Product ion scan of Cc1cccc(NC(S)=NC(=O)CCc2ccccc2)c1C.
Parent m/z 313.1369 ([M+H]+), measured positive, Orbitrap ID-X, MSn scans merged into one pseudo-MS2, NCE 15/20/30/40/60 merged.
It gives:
{"mz_array": [105.0697, 181.0794, 91.0541, 150.0913, 313.1367, 122.0963, 164.0527, 107.0728, 133.0647, 79.0541, 77.0385, 51.0229, 65.0385, 106.0650, 103.0541, 95.0490], "intensity_array": [100, 97, 81, 78, 46, 40, 35, 26, 24, 19, 15, 15, 14, 13, 12, 10]}
